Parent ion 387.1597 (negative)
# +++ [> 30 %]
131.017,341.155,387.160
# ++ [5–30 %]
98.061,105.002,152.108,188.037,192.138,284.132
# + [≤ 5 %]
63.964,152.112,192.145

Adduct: [M+HCOO]-
Candidate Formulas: C16H26N2O4S (+0.5 ppm), C16H32ClFS2 (-0.9 ppm), C13H24F2N2O6 (+3.7 ppm); 53 CHNOPSFCl formulas within 10 ppm
Formula: C16H26N2O4S
Precursor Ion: C17H27N2O6S-
Fragments: 341.155 C16H25N2O4S-, 284.132 C14H22NO3S-, 192.138 C12H18NO-, 188.037 C7H10NO3S-, 152.108 C9H14NO-, 131.017 C5H7O2S-, 105.002 C3H5O2S-, 98.061 C5H8NO-
Name: 2-[4-(2-{bicyclo[2.2.1]heptan-2-yl}acetyl)-1,1-dioxo-1lambda6-thiomorpholin-3-yl]-N-methylacetamide
Smiles: CNC(=O)CC1CS(=O)(=O)CCN1C(=O)CC1CC2CCC1C2
Instrument: Bruker timsTOF Pro 2
Collision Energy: 20/40/60 eV combined
Ccs: 186.2
